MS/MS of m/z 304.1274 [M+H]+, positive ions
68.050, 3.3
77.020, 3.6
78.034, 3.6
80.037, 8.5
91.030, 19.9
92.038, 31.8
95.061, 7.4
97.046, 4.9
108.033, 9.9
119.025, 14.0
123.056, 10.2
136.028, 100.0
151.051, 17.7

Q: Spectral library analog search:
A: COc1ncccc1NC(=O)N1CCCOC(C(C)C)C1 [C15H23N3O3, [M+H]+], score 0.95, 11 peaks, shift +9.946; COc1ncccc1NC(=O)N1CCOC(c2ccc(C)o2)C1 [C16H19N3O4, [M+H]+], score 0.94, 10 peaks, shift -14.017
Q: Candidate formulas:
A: C13H16F3N3O2 (+2.2 ppm), C10H18ClN7O2 (-3.1 ppm), C18H19ClFN (+3.7 ppm), C15H17N3O4 (-5.9 ppm), C10H20F3N3O2S (-8.9 ppm); 32 CHNOPSFCl formulas within 10 ppm
Q: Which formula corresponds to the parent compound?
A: C13H16F3N3O2
Q: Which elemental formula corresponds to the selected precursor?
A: C13H17F3N3O2+
Q: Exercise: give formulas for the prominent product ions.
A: 151.051 C7H7N2O2+, 136.028 C6H4N2O2+, 80.037 C4H4N2+, 78.034 C5H4N+, 77.020 C3H3F2+, 68.050 C4H6N+
Q: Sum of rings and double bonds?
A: 6
Q: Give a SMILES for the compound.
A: COc1ncccc1NC(=O)N1CCCC(C(F)(F)F)C1
Q: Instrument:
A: Bruker timsTOF Pro 2
Q: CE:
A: 60 eV
Q: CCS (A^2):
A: 165.2
